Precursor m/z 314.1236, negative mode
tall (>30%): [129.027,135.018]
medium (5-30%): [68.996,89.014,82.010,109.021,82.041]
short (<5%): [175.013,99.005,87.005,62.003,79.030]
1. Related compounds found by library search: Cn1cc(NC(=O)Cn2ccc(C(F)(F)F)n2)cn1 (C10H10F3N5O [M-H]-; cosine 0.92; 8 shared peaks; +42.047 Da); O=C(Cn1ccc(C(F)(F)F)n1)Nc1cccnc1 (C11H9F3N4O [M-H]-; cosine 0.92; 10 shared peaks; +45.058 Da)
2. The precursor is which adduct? [M-H]-
3. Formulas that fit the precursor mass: C13H16F3N5O (+0.6 ppm), C15H22FNO3S (+1.4 ppm), C13H24F3NS2 (+2.1 ppm), C11H21F3N3O2P (-4.7 ppm), C12H20F3NO5 (+4.8 ppm); 19 CHNOPSFCl formulas within 5 ppm
4. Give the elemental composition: C13H16F3N5O
5. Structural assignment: C(F)(F)(F)c1ccn(CC(=O)Nc2ccnn2CCCC)n1
6. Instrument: Orbitrap ID-X
7. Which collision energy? 60% (normalized)
